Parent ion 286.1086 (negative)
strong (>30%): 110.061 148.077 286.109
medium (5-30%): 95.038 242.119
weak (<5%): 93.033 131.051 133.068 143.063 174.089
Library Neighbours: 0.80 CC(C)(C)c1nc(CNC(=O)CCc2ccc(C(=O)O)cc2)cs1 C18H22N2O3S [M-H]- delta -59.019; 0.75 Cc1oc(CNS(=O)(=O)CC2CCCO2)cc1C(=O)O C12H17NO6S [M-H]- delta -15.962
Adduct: [M-H]-
Formula: C16H17NO4
Groups: carboxylic acid, amide, benzene ring, furan
Smiles: CC(NC(=O)CCc1ccc(C(=O)O)cc1)c1ccco1
Instrument: Bruker timsTOF Pro 2
Collision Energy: 20/40/60 eV combined
Ccs: 174.7
